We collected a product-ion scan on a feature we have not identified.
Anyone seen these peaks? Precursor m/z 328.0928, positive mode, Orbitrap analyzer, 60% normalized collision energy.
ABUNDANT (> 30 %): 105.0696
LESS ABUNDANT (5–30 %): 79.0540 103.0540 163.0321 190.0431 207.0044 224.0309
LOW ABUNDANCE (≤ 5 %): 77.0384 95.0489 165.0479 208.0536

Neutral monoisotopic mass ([M+H]+): 328.0928 - 1.0073 = 327.0855 Da
Tolerance 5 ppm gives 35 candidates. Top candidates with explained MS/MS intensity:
C16H19ClFNOS -1.4 ppm, 94%
C17H17N3S2 -2.6 ppm, 97%
C11H16F3N3O3S -2.8 ppm, 96%
C12H20F2NO3PS -4.4 ppm, 94%
Parsimony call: C17H17N3S2 (-2.6 ppm, RDBE 11) beats C11H16F3N3O3S, which covers the fragments equally but needs more heteroatom kinds.
What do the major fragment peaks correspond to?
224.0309 C9H10N3S2+, loss of C8H8
207.0044 C9H7N2S2+, loss of C8H11N
190.0431 C9H8N3S+, loss of C8H10S
105.0696 C8H9+, loss of C9H9N3S2
103.0540 C8H7+, loss of C9H11N3S2
79.0540 C6H7+, loss of C11H11N3S2
These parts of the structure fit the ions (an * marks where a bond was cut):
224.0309 *Sc1nc(N)c2c3c(sc2n1)CCC3
207.0044 *Sc1nc(*)c2c3c(sc2n1)CCC3
190.0431 *c1nc(N)c2c3c(sc2n1)CCC3
105.0696 *CCc1ccccc1
Match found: C17H17N3S2 / S(CCc1ccccc1)c1nc(N)c2c3c(sc2n1)CCC3
